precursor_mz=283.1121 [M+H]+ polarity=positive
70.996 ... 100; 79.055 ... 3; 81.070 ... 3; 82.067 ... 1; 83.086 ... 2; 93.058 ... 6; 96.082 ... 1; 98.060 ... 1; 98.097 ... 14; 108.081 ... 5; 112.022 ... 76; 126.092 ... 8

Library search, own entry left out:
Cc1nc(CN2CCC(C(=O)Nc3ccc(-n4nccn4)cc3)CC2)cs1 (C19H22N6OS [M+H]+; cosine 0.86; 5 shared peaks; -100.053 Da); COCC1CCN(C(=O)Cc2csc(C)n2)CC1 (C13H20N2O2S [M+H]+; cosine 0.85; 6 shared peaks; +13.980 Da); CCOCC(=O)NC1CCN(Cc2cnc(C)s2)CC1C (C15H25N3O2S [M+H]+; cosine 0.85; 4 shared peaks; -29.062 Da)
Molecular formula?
C13H18N2O3S
Q: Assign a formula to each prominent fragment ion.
126.092 C7H12NO+; 112.022 C5H6NS+; 108.081 C7H10N+; 98.097 C6H12N+; 93.058 C6H7N+; 81.070 C6H9+; 79.055 C6H7+
What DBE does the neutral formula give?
6
Contained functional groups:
carboxylic acid; amide; piperidine; thiazole
Putative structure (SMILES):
Cc1nc(CC(=O)N2CCC(C(=O)O)CC2C)cs1
Instrument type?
Bruker timsTOF Pro 2
CE:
60 eV
CCS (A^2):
166.5
